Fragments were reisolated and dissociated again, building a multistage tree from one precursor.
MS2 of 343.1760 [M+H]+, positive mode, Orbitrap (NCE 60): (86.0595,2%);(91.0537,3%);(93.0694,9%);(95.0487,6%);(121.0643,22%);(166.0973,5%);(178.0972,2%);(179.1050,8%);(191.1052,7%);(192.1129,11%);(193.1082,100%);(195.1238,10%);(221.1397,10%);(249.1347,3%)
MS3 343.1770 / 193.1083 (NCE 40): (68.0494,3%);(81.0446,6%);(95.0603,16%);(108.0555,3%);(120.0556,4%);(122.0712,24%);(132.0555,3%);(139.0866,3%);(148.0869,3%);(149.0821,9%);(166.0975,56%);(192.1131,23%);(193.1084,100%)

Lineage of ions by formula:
C18H23N4O3+, minus C9H10O2 gives C9H13N4O+
Which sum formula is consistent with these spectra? C18H22N4O3. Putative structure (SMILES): CC(Oc1ccccc1)C(=O)NCc1nccc(N2CCOCC2)n1.
